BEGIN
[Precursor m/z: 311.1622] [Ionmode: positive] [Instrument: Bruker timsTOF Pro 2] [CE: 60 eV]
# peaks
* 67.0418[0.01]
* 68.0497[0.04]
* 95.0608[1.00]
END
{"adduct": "[M+H]+", "formula": "C16H18N6O", "rdbe": "11", "groups": "amide, aniline nitrogen, benzene ring, pyrazole", "smiles": "Cc1cnn(-c2ccc(C(N)=O)cc2NCc2ccnn2C)c1"}
